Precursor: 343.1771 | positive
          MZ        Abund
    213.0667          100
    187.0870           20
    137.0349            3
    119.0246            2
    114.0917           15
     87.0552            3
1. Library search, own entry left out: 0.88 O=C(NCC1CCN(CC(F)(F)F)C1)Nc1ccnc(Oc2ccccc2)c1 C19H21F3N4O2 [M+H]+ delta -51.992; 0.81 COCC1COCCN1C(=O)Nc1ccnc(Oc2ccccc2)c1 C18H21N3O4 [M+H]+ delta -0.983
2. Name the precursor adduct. [M+H]+
3. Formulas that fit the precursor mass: C9H24FN8O3P (+1.5 ppm), C18H22N4O3 (+1.8 ppm), C10H27ClN8OS (-5.5 ppm), C12H27ClN4O5 (+8.3 ppm); 48 CHNOPSFCl formulas within 10 ppm
4. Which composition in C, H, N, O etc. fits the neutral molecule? C18H22N4O3
5. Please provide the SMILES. CC(C)C(=O)NCCNC(=O)Nc1ccnc(Oc2ccccc2)c1
6. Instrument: Bruker timsTOF Pro 2
7. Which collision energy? 40 eV
8. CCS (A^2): 185.1
